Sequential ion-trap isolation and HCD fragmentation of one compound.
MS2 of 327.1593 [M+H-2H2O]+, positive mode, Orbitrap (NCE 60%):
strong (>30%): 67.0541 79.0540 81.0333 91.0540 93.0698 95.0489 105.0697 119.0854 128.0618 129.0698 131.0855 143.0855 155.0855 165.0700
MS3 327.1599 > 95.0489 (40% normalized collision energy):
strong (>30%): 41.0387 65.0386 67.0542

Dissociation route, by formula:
C20H23O4+ -(C14H16O3)-> C6H7O+
1. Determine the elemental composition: C20H26O6
2. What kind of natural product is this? Terpenoids / Diterpenoids
3. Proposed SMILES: C12(CO)C(CO)=CCCC1C1(CC(c3ccoc3)OC1=O)C(C)CC2O
4. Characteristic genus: Teucrium
